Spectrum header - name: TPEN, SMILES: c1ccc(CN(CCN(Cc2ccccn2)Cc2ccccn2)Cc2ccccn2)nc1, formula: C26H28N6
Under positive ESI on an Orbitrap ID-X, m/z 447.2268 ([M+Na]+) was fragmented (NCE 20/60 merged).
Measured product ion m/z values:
WEAK, below 5%: 142.0501 [C7H7N2Na+]	157.0735 [C8H10N2Na+]	170.0689	220.0847 [C12H11N3Na+]	261.1108 [C14H14N4Na+]
MEDIUM, 5-30%: 129.0422 [C6H6N2Na+]	263.1265 [C14H16N4Na+]	354.1688 [C20H21N5Na+]
STRONG, above 30% of base peak: 143.0579 [C7H8N2Na+]	447.2267 [C26H28N6Na+]
